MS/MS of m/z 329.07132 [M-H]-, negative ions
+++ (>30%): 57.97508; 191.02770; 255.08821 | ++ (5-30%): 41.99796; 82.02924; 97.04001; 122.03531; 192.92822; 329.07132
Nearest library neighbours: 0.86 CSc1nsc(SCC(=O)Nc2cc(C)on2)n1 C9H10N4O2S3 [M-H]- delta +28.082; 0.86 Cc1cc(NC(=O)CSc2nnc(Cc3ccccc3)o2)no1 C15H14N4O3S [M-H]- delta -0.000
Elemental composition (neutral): C15H14N4O3S
Is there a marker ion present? 41.99796 = cyanate
Assigned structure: Cc1cc(NC(=O)CSc2nnc(-c3ccccc3C)o2)no1
Which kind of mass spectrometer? Orbitrap ID-X
Collision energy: NCE 15/20/60 merged
